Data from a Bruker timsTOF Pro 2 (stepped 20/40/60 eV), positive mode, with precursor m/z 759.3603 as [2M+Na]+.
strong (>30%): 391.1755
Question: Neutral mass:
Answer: 368.1848
Question: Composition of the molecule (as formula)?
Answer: C20H24N4O3
